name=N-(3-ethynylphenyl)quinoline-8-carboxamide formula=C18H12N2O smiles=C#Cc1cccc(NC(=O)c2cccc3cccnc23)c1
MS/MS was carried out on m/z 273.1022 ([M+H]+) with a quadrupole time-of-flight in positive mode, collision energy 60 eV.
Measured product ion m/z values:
SMALL [<5%]: 74.0150 [C6H2+]. MEDIUM [5-30%]: 77.0386 [C6H5+], 75.0229 [C6H3+], 102.0340 [C7H4N+], 156.0451 [C10H6NO+]. LARGE [>30%]: 128.0499 [C9H6N+], 101.0389 [C8H5+].
Collision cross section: 166.0
